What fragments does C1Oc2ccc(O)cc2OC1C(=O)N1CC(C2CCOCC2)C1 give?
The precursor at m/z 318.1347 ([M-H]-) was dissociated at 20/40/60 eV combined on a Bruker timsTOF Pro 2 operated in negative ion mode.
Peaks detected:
95.0142 319 C5H3O2-
121.0290 56 C7H5O2-
123.0088 999 C6H3O3-
318.1362 440 C17H20NO5-
